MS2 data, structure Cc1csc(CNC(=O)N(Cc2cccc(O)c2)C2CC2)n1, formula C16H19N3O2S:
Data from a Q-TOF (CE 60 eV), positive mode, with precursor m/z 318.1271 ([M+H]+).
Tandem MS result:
below 5%: [68.0491 [C4H6N+], 85.0100]
5-30%: [70.9941, 72.0023, 79.0538 [C6H7+]]
above 30% of base peak: [77.0382 [C6H5+], 107.0492 [C7H7O+], 112.0216 [C5H6NS+]]
CCS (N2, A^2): 173.2
